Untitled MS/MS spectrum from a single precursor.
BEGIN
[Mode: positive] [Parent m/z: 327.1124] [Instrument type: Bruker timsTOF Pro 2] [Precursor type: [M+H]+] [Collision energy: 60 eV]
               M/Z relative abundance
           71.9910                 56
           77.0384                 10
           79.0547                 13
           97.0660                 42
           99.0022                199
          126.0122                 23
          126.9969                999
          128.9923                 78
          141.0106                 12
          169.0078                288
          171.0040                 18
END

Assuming [M+H]+, subtracting the adduct gives 327.1124 - 1.0073 = 326.1051 Da for the neutral.
Of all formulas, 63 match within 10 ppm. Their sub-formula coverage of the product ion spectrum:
C13H18N4O4S +0.8 ppm, 99%
C10H19FN4O5S -2.7 ppm, 99%
C8H19ClN8O2S +3.4 ppm, 96%
C8H13F3N8O3 -3.5 ppm, 96%
C11H23N2O5PS -4.3 ppm, 99%
Candidate C13H18N4O4S preferred (+0.8 ppm, RDBE 7); candidates such as C10H19FN4O5S achieve the same coverage only with more heteroatom kinds.
Fragment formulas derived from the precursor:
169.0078 C6H5N2O2S+, loss of C7H14N2O2
126.9969 C4H3N2OS+, loss of C9H16N2O3
99.0022 C3H3N2S+, loss of C10H16N2O4
97.0660 C6H9O+, loss of C7H10N4O3S
These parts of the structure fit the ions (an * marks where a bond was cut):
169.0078 *C(=O)c1csc(NC(C)=O)n1
99.0022 *Nc1nc(*)cs1
97.0660 *CC1(*)CCOCC1
Identification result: N-[(4-carbamoyloxan-4-yl)methyl]-2-acetamido-1,3-thiazole-4-carboxamide (C13H18N4O4S) with SMILES CC(=O)Nc1nc(C(=O)NCC2(C(N)=O)CCOCC2)cs1.
